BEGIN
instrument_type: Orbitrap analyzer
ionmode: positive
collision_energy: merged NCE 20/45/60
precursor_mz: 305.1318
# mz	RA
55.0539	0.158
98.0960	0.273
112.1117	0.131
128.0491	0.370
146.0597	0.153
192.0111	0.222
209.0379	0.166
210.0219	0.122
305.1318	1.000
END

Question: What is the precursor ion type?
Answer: [M+H]+
Question: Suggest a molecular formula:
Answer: C16H20N2O2S
Question: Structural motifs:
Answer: sulfonamide, benzene ring, pyridine, piperidine
Question: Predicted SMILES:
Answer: C1CCC(C)N(S(=O)(=O)c2cccc3cccnc23)C1C
